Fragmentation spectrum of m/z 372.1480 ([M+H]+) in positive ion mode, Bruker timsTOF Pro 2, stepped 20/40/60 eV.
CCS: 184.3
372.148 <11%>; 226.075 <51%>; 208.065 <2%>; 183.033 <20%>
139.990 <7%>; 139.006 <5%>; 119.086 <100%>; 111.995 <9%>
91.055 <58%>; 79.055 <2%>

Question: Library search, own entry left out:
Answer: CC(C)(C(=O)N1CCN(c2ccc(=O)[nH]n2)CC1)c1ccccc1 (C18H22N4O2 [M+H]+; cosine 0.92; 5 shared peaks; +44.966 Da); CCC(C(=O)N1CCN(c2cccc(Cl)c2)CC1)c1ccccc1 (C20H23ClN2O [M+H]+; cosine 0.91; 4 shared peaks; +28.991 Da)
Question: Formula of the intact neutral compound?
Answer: C20H22ClN3O2
Question: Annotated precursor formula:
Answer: C20H23ClN3O2+
Question: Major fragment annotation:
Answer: 226.075 C10H13ClN3O+, 183.033 C8H8ClN2O+, 119.086 C9H11+
Question: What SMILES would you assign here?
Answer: CC(C)(C(=O)N1CCN(C(=O)c2ccc(Cl)cn2)CC1)c1ccccc1
